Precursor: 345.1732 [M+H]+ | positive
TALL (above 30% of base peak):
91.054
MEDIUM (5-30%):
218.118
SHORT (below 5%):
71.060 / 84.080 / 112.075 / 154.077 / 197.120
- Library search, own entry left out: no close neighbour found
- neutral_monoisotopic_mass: 344.1649
- Which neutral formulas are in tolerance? C16H26FN2O3P (-1.7 ppm), C17H26ClFN2O2 (-2.2 ppm), C9H23F2N8O2P (+2.8 ppm), C12H29ClN4O3S (+3.0 ppm), C18H21FN4O2 (+3.1 ppm); 26 CHNOPSFCl formulas within 5 ppm
- Anyone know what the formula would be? C18H21FN4O2
- Assign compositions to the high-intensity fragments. 218.118 C13H16NO2+; 112.075 C6H10NO+; 91.054 C7H7+
- Identify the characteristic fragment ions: 91.054 = benzyl/tropylium
- Annotation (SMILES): c1cccc(COCC(=O)N2CCN(c3ncnc(C)c3F)CC2)c1
- Name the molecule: 2-(benzyloxy)-1-[4-(5-fluoro-6-methylpyrimidin-4-yl)piperazin-1-yl]ethan-1-one
- Instrument: Orbitrap ID-X
- Energy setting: 45% (normalized)
